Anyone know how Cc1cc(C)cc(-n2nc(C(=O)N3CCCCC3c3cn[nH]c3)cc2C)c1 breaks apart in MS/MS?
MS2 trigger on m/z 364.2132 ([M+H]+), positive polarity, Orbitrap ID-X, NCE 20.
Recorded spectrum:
**Small peaks (below 5%)** 296.177 [C18H22N3O+]
**Mid-size peaks (5-30%)** 213.103 [C13H13N2O+] 364.213 [C21H26N5O+]
**Big peaks (above 30% of base peak)** 135.091 [C8H11N2+] 230.129 [C13H16N3O+] 231.113
